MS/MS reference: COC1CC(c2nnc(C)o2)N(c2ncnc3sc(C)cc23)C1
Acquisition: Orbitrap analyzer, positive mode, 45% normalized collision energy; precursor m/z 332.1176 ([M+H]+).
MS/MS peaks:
332.118 9 C15H18N5O2S+
248.085 53 C12H14N3OS+
222.070 72 C10H12N3OS+
217.067 19
216.059 82 C11H10N3S+
207.046 55 C9H9N3OS+
192.023 100
190.043 63 C9H8N3S+
180.035 15
178.043 7 C8H8N3S+
149.017 9 C7H5N2S+
68.049 24 C4H6N+
